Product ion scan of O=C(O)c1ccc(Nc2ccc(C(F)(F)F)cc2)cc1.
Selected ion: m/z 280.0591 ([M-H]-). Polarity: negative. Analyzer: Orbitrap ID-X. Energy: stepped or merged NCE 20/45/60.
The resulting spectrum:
strong (>30%): 236.0687 [C13H9F3N-] 280.0579 [C14H9F3NO2-]
medium (5-30%): 196.0560 [C13H7FN-]
weak (<5%): 176.0498 [C13H6N-] 214.0671 [C13H9FNO-] 216.0626 [C13H8F2N-]
